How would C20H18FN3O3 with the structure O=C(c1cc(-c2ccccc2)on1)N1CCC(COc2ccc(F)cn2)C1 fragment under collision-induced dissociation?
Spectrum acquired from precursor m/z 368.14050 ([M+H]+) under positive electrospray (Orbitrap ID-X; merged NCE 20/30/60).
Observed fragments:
mass_to_charge = [55.05394, 67.05384, 82.06474, 84.08048, 91.05386, 95.04873, 98.03966, 105.03310, 110.05966, 114.03468, 116.04908, 126.03467, 130.06490, 144.04425, 158.05977, 190.04989, 201.06590, 223.08792, 255.11306, 368.14056];
ab = [34, 189, 78, 37, 87, 52, 83, 498, 171, 119, 39, 42, 75, 38, 28, 285, 102, 999, 174, 431];
